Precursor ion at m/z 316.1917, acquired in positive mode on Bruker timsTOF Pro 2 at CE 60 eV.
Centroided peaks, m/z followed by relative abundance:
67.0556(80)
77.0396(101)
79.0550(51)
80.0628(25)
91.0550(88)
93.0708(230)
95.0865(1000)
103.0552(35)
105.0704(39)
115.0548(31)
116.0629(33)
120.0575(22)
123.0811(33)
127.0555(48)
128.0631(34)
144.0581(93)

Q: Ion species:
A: [M+H]+
Q: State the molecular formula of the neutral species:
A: C19H25NO3
Q: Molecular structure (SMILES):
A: COc1cccc(C2CC(O)CN2C(=O)C(C)=C2CCCC2)c1
